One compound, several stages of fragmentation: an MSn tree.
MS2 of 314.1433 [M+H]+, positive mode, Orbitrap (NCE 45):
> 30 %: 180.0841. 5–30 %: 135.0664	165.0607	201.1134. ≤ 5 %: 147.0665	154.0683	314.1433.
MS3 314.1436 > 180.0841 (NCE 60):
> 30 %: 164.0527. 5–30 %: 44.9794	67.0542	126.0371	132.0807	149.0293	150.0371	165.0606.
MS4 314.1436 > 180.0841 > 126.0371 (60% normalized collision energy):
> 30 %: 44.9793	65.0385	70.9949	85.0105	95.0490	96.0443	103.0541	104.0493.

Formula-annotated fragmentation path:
C16H20N5S+ -(C6H6N4)-> C10H14NS+ -(C4H6)-> C6H8NS+
{"formula": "C16H19N5S", "smiles": "CCc1csc(C2CCCN(c3ncnc4[nH]ccc34)C2)n1"}
